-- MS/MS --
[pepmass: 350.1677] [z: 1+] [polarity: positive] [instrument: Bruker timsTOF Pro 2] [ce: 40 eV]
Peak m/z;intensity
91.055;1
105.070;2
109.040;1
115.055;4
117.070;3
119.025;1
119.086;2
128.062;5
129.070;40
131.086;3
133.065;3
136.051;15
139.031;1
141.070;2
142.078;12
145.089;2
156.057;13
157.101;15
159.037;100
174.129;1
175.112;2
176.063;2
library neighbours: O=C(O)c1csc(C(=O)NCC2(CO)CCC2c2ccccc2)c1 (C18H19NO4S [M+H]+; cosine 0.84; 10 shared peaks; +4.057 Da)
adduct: [M+H]+
formula: C18H21F2N3O2
smiles: CCC1(CNC(=O)c2cnn(C)c2C(F)F)OCCc2ccccc21
